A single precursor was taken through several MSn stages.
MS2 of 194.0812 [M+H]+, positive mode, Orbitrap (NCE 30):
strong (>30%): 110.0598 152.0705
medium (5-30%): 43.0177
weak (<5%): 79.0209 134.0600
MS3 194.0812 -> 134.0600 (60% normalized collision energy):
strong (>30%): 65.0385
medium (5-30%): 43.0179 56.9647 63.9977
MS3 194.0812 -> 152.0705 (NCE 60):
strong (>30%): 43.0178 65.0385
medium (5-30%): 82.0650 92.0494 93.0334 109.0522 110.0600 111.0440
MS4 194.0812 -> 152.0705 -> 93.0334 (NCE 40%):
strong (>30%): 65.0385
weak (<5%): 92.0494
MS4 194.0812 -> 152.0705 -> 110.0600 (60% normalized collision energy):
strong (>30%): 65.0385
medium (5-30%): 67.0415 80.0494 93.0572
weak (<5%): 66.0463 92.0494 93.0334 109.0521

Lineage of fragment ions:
C10H12NO3+ -(C2H4O2)-> C8H8NO+
C10H12NO3+ -(C2H2O)-> C8H10NO2+ -(C2H5NO)-> C6H5O+
C10H12NO3+ -(C2H2O)-> C8H10NO2+ -(C2H2O)-> C6H8NO+
- Formula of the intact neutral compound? C10H11NO3
- What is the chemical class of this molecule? Phenol esters
- Name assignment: Diacetamate
- Structure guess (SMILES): O(C(C)=O)c1ccc(NC(C)=O)cc1
